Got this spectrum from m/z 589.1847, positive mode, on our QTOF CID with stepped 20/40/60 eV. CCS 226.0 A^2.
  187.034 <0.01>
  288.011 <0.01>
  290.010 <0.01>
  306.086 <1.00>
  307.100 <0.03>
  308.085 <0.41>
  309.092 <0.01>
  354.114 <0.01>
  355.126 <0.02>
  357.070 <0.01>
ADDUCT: [2M+Na]+
FORMULA: C14H18ClNO3
PRECURSOR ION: C28H36Cl2N2NaO6+
FRAGMENTS: 306.086 C14H18ClNNaO3+
